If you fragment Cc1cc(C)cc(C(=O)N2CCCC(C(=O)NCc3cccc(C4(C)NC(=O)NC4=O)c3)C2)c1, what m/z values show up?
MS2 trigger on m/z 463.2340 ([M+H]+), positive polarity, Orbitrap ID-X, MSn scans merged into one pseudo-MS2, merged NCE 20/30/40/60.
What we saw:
High [>30%]: [133.0648 [C9H9O+], 105.0699 [C8H9+], 103.0542 [C8H7+], 79.0542 [C6H7+], 123.0804, 77.0385 [C6H5+], 95.0491 [C6H7O+], 51.0229 [C4H3+]]
